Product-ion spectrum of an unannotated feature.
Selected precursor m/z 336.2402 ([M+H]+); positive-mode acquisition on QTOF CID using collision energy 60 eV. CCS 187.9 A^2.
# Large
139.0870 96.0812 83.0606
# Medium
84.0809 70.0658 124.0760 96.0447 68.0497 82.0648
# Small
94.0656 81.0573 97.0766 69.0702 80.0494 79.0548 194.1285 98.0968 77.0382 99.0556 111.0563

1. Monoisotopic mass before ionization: 335.2321
2. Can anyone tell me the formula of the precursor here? C17H30N5O2+
3. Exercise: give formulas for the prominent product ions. 139.0870 C7H11N2O+, 124.0760 C7H10NO+, 96.0812 C6H10N+, 96.0447 C5H6NO+, 84.0809 C5H10N+, 83.0606 C4H7N2+, 70.0658 C4H8N+, 68.0497 C4H6N+
4. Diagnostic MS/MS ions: 84.0809 = tetrahydropyridinium (piperidine type)
5. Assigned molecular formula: C17H29N5O2
6. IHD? 6
7. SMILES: N#CCCNC(=O)CN1CCC(NC(=O)NC2CCCCC2)CC1
